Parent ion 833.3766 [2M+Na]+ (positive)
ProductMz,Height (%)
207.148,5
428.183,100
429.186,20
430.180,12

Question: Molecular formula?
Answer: C20H28ClN5O2
Question: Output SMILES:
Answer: CCCC(=O)NCC1CCCN(C(=O)NCc2nc3cccc(Cl)c3n2C)C1
Question: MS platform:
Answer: Bruker timsTOF Pro 2
Question: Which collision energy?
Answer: stepped 20/40/60 eV
Question: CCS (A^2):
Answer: 278.5
